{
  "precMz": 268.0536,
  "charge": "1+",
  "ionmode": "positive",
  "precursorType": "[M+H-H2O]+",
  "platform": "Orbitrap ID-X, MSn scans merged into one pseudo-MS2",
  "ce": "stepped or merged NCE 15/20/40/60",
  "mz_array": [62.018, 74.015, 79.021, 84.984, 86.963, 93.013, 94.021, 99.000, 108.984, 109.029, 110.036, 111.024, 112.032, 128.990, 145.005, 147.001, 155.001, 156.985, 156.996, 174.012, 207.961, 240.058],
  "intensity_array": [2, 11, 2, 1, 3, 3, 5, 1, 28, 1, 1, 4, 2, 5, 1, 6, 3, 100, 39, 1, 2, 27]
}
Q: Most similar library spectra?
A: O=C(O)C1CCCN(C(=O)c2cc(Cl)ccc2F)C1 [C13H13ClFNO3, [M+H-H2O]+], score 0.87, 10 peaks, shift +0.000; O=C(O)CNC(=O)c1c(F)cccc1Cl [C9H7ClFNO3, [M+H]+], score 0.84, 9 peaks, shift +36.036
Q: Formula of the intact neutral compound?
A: C13H13ClFNO3
Q: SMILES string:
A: O=C(NC1(C(=O)O)CCCC1)c1cccc(F)c1Cl
